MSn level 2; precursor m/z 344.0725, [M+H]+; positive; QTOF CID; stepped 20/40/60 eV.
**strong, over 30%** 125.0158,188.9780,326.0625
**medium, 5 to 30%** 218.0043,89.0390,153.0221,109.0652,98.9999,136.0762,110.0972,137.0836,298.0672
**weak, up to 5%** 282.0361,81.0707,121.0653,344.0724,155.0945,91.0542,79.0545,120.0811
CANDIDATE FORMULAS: C12H19ClFNO5S (-1.2 ppm), C15H18ClNO4S (+2.1 ppm), C14H7F2N7O2 (+6.7 ppm), C11H14FN7OS2 (-9.6 ppm); 98 CHNOPSFCl formulas within 10 ppm
FORMULA: C15H18ClNO4S
DIAGNOSTIC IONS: 125.0158 = chlorobenzyl
SMILES: C1(C2CC2)CN(S(=O)(=O)c2ccc(Cl)c(C)c2)CC1C(=O)O
